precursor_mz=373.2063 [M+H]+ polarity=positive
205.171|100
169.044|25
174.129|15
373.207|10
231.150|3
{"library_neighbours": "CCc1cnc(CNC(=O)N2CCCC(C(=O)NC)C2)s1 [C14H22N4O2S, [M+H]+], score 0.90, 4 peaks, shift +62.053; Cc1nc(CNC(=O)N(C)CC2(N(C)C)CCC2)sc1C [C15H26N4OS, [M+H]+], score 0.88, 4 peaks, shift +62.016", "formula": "C20H28N4OS", "groups": "tertiary amine; urea; benzene ring; piperidine; thiazole", "smiles": "C(=O)(Nc1ncc(C(C)C)s1)N(C)C1CCN(Cc2ccccc2)CC1", "instrument": "Bruker timsTOF Pro 2", "collision_energy": "20 eV", "ccs": "190.6"}
